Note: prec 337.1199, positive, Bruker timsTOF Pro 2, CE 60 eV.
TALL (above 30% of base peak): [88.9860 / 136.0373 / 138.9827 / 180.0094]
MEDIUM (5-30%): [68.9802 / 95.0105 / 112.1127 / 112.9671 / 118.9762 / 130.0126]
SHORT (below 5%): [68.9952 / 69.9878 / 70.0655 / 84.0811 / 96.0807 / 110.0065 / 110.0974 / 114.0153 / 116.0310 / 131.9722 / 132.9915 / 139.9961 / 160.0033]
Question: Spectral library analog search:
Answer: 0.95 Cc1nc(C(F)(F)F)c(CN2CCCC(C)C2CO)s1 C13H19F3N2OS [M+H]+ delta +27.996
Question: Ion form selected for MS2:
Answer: [M+H]+
Question: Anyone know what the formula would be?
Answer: C14H19F3N2O2S
Question: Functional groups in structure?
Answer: carboxylic acid, tertiary amine, piperidine, thiazole, trifluoromethyl
Question: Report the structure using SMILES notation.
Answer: Cc1nc(C(F)(F)F)c(CN2C(C)CCC(C(=O)O)C2C)s1
